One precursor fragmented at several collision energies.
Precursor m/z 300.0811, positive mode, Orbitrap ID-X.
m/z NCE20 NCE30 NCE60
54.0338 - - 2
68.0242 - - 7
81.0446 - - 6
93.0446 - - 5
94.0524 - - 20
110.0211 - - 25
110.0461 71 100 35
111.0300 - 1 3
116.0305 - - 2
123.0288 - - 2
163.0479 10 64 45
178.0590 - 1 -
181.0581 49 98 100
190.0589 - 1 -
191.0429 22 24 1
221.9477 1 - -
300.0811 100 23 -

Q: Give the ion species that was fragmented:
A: [M+H]+
Q: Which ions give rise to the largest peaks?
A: 163.0479 C6H6F3N2+, 110.0461 C3H4N5+
Q: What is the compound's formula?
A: C10H8F3N7O
Q: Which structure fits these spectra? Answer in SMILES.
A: FC(F)(F)Cn1ccc(Cc2nc(-c3ncn[nH]3)no2)n1
